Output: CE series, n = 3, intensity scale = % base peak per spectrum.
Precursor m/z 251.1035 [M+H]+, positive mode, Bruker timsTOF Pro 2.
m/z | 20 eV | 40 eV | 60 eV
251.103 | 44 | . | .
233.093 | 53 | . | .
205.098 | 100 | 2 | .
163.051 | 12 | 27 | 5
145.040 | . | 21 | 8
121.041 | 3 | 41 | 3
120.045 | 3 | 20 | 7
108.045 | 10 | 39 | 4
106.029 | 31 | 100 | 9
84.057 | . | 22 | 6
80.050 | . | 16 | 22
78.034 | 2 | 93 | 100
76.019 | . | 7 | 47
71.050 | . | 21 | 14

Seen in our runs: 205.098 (C11H13N2O2+) tops the low-energy scan, 78.034 (C5H4N+) tops the high-energy scan.
{"fragments": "233.093 C12H13N2O3+, 205.098 C11H13N2O2+, 163.051 C8H7N2O2+, 145.040 C8H5N2O+, 121.041 C6H5N2O+, 120.045 C7H6NO+, 108.045 C6H6NO+, 106.029 C6H4NO+", "formula": "C12H14N2O4", "smiles": "O=C(NCC1CCCO1)c1ccnc(C(=O)O)c1"}
